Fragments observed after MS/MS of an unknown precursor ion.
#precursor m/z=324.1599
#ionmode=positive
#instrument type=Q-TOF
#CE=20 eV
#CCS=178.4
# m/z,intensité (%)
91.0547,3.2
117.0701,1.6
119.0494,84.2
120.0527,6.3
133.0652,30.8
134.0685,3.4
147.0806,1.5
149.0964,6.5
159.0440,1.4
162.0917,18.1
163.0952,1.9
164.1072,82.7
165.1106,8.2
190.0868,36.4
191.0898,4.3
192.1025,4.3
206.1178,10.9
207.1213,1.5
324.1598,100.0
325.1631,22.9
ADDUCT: [M+H]+
FORMULA: C20H21NO3
SMILES: COc1ccc2c(c1)CCN(C(=O)CC1OCc3ccccc31)C2
